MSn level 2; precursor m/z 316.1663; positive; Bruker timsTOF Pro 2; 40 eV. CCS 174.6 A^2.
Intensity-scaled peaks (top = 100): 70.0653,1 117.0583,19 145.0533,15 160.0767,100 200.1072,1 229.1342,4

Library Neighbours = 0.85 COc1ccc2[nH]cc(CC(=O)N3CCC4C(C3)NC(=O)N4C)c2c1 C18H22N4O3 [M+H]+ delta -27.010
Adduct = [M+H]+
Formula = C17H21N3O3
Fragments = 160.0767 C10H10NO+; 145.0533 C9H7NO+; 117.0583 C8H7N+
Groups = amide, methoxy, benzene ring, indole, pyrrolidine
Smiles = CNC(=O)C1CCCN1C(=O)Cn1ccc2cc(OC)ccc21
